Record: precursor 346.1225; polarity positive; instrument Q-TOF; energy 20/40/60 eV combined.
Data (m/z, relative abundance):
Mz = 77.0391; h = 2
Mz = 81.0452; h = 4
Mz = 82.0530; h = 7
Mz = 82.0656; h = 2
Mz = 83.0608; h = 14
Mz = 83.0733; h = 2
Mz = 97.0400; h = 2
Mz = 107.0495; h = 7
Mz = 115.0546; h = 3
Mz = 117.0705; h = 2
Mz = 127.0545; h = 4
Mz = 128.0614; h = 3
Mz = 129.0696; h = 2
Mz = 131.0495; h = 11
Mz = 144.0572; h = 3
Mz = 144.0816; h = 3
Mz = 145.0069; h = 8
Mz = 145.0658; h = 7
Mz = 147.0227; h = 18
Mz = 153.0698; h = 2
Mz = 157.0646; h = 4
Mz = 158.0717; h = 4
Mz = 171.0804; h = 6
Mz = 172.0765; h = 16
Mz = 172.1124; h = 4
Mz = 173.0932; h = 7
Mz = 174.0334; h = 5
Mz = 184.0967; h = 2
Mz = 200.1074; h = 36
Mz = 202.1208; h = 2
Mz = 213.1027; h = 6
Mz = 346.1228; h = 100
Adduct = [M+H]+
Formula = C17H19N3O3S
Smiles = Cn1cnc(S(=O)(=O)N2CCCC3(C=Cc4ccccc4O3)C2)c1
